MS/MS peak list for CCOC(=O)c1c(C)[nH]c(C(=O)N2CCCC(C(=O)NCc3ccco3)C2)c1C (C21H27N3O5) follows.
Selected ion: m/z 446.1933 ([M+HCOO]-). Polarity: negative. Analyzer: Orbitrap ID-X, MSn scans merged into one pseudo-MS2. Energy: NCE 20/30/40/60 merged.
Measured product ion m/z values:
dominant (>30%): m/z 166.0868 [C9H12NO2-] 209.0925 [C10H13N2O3-] 400.1873 [C21H26N3O5-]
intermediate (5-30%): m/z 41.9982 [CNO-] 94.0660 [C6H8N-] 96.0448 [C5H6NO-] 137.0715 [C7H9N2O-] 181.0612 [C8H9N2O3-] 207.1128 [C11H15N2O2-]
minor (<5%): m/z 43.0188 [C2H3O-] 110.0609 [C6H8NO-] 178.0864 [C10H12NO2-] 191.0819 [C10H11N2O2-]
